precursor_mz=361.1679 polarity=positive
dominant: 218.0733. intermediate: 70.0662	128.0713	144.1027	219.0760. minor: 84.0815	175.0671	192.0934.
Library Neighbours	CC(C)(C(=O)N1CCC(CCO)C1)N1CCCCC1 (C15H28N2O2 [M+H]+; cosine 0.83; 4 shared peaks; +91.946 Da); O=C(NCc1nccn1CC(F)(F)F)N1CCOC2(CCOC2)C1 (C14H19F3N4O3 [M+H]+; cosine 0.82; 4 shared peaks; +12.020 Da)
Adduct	[M+H]+
Candidate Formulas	C15H22F2N4O4 (-0.8 ppm), C18H21FN4O3 (+2.4 ppm), C11H26FN4O6P (+9.0 ppm); 74 CHNOPSFCl formulas within 10 ppm
Formula	C18H21FN4O3
Fragments	218.0733 C11H9FN3O+; 192.0934 C10H11FN3+; 144.1027 C7H14NO2+; 128.0713 C6H10NO2+; 70.0662 C4H8N+
Diagnostic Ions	70.0662 = pyrrolinium (proline/pyrrolidine immonium)
Smiles	COC(=O)CC1CCCN1C(=O)Nc1cc(-c2ccc(F)cc2)n(C)n1
Instrument	Bruker timsTOF Pro 2
Collision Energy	40 eV
Ccs	186.4
